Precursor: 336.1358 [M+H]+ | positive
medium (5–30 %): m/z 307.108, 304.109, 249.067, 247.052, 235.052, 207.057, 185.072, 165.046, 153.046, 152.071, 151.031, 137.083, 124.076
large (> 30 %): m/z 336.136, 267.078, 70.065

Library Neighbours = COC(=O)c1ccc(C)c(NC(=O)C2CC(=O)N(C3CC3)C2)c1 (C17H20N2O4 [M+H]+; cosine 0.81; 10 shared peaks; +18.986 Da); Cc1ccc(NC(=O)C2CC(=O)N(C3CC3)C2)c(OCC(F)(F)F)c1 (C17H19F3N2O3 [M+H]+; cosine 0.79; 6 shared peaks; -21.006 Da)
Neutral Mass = 335.1281
Formula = C16H18FN3O4
Diagnostic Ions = 70.065 = pyrrolinium (proline/pyrrolidine immonium)
Smiles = COC(=O)Nc1cc(NC(=O)C2CC(=O)N(C3CC3)C2)ccc1F
Instrument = Bruker timsTOF Pro 2
Collision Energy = stepped 20/40/60 eV
Ccs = 172.3
